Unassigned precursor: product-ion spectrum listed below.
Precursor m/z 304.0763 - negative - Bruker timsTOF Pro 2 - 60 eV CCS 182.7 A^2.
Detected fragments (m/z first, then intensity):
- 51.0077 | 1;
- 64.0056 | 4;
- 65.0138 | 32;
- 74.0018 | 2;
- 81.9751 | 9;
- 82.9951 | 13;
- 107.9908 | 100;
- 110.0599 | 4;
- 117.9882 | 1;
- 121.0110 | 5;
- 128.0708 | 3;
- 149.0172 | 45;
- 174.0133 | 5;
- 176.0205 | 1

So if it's [M-H]-, the molecule itself is 304.0763 + 1.0073 = 305.0836 Da.
10 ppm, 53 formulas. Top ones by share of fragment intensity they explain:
C14H15N3O3S +0.5 ppm, 99%
C8H16N7O2PS +3.9 ppm, 99%
C12H20NO4PS -4.9 ppm, 99%
C12H12FN7S -7.6 ppm, 99%
Although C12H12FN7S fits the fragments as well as C14H15N3O3S does, the formula is C14H15N3O3S (+0.5 ppm, RDBE 9).
Going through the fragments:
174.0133 C8H4N3S-, loss of C6H10O3
149.0172 C7H5N2S-, loss of C7H9NO3
110.0599 C6H8NO-, loss of C8H6N2O2S
82.9951 C4H3S-, loss of C10H11N3O3
65.0138 C3HN2-, loss of C11H13NO3S
Rough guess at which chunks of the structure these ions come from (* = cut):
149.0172 *c1cc(-c2cccs2)[nH]n1
82.9951 *c1cccs1
65.0138 *c1cc(*)[nH]n1
Formula C14H15N3O3S - structure O=C(O)C1CCCN(C(=O)c2cc(-c3cccs3)[nH]n2)C1.
